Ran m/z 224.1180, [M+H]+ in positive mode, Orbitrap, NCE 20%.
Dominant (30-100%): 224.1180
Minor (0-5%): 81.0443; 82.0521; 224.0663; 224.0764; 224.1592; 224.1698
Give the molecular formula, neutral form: C14H13N3
Exercise: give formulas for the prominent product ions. 81.0443 C4H5N2+
What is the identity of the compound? Fadrozole
SMILES: c1(C2CCCc3cncn32)ccc(C#N)cc1
